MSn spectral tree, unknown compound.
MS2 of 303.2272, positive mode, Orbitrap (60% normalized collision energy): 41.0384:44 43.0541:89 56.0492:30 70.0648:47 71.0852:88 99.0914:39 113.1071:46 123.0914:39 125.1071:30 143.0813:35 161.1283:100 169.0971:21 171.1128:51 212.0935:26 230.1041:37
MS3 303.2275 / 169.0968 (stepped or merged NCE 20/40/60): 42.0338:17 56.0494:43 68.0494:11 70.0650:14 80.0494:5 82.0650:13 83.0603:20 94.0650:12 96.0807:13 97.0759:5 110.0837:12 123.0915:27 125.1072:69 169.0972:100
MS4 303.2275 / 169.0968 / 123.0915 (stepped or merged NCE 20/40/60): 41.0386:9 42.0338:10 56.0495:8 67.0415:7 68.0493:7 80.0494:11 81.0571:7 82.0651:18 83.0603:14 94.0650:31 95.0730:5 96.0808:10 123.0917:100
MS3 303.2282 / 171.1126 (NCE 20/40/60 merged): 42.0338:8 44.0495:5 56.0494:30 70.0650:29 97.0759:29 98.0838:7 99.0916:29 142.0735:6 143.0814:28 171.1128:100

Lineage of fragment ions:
C15H31N2O4+, minus C7H18O2 gives C8H13N2O2+, minus CH2O2 gives C7H11N2+
C15H31N2O4+, minus C7H16O2 gives C8H15N2O2+
adduct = [M+H]+
formula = C15H30N2O4
smiles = CCOC(=O)N1CCN(CC(O)COC(C)(C)CC)CC1
